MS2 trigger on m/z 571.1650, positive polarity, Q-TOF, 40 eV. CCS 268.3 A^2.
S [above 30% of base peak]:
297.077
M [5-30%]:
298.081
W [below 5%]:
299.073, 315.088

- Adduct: [2M+Na]+
- Neutral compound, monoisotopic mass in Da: 274.0873
- MolecularFormula: C15H15ClN2O
- formula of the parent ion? C30H30Cl2N4NaO2+
